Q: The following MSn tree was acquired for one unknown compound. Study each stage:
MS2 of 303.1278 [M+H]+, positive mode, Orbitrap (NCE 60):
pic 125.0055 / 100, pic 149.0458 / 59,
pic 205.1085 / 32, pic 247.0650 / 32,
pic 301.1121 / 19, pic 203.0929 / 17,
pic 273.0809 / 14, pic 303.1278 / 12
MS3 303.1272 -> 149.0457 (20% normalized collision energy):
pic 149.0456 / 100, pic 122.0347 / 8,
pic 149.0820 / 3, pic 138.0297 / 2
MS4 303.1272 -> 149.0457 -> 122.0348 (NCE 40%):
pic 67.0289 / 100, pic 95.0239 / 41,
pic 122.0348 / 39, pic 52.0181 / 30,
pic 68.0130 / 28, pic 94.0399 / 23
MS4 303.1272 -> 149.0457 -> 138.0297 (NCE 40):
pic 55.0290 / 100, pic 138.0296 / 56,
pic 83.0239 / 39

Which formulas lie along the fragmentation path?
C15H19N4OS+ -(C9H14S)-> C6H5N4O+ -(CHN)-> C5H4N3O+
Question: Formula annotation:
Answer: C15H18N4OS
Question: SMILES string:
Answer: Cc1ccsc1C(=O)Nc1cnc(N2CCCCC2)nc1
Question: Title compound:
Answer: 3-METHYL-N-[2-(PIPERIDIN-1-YL)PYRIMIDIN-5-YL]THIOPHENE-2-CARBOXAMIDE
